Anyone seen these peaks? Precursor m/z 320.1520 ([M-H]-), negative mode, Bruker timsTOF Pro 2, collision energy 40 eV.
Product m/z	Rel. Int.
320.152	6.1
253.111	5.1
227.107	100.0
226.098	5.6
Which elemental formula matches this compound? C18H19N5O. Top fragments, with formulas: 227.107 C13H13N3O-; 226.098 C13H12N3O-. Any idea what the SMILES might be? c1cc(Nc2ccc(Oc3ccc(C)nn3)cc2)nc(C(C)C)n1.
